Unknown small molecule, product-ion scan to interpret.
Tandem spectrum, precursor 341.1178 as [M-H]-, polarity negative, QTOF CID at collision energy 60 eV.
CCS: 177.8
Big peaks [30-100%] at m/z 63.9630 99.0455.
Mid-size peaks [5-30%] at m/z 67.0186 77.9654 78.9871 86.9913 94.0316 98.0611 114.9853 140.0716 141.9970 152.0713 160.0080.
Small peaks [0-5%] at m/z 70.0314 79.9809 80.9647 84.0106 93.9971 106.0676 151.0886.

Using [M-H]-, the arithmetic 341.1178 + 1.0073 gives 342.1251 Da for M.
Considering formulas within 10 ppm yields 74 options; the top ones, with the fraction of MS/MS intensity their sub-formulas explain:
C15H22N2O5S +0.4 ppm, 100%
C10H23ClN6O3S +2.9 ppm, 100%
C12H23FN2O6S -2.9 ppm, 100%
C9H23N6O4PS +3.4 ppm, 100%
Equal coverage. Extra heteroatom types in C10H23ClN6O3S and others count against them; C15H22N2O5S stands (+0.4 ppm, RDBE 6).
Can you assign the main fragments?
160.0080 C5H6NO3S-, loss of C10H15NO2
152.0713 C8H10NO2-, loss of C7H11NO3S
140.0716 C7H10NO2-, loss of C8H11NO3S
114.9853 C4H3O2S-, loss of C11H18N2O3
99.0455 C5H7O2-, loss of C10H14N2O3S
94.0316 C2H8NOS-, loss of C13H13NO4
78.9871 CH3O2S-, loss of C14H18N2O3
77.9654 NO2S-, loss of C15H21NO3
63.9630 O2S-, loss of C15H21N2O3
Cleavage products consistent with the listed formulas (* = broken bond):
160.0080 *S(=O)(=O)NCc1ccco1
152.0713 *C1CN(C(=O)C2CC2*)CCO1
140.0716 *OCCN(*)C(=O)C1CC1C
78.9871 *CS(*)(=O)=O
Structure: CC1CC1C(=O)N1CCOC(CS(=O)(=O)NCc2ccco2)C1 (C15H22N2O5S).
